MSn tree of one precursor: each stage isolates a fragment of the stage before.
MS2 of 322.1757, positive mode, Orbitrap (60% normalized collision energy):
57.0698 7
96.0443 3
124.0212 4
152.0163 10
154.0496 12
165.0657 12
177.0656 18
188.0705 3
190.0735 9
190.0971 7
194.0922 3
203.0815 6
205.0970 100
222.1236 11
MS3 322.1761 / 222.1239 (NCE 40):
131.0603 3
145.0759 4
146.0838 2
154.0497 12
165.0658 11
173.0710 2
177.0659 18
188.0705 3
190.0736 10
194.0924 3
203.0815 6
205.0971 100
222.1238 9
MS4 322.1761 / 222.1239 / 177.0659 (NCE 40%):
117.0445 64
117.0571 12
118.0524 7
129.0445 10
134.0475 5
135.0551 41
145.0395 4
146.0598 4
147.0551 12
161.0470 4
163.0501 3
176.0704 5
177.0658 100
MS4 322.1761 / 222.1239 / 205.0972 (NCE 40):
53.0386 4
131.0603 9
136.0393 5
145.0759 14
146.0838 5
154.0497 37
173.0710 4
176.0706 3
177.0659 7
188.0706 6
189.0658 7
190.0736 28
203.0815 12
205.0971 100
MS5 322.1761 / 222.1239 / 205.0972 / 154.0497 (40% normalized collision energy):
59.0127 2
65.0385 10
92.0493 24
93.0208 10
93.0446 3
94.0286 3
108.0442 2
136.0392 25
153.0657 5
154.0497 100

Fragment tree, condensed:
C16H24N3O4+, minus C5H8O2 gives C11H16N3O2+, minus C2H7N gives C9H9N2O2+
C16H24N3O4+, minus C5H8O2 gives C11H16N3O2+, minus H3N gives C11H13N2O2+
{"adduct": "[M+H]+", "formula": "C16H23N3O4", "smiles": "CC(C)(C)OC(=O)NC1CCN(c2ccc(C(=O)OC)cn2)C1"}
